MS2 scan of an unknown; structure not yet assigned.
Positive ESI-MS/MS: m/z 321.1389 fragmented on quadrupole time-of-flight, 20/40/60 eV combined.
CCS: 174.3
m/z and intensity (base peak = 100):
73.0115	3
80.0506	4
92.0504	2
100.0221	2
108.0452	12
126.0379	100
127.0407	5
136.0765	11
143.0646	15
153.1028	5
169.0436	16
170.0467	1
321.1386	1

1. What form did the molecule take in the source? [M+H]+
2. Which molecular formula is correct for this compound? C15H20N4O2S
3. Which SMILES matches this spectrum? CCOc1ncccc1CNC(=O)NC(C)c1nc(C)cs1
